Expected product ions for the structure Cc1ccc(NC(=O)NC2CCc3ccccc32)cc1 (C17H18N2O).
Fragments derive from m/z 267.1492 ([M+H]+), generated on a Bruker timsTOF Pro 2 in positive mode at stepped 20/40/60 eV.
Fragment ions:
Tall, >30%: m/z 115.055	117.070	151.087
Medium, 5-30%: m/z 91.055	93.058	106.066	108.081
Short, <5%: m/z 134.060
CCS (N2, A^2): 164.8
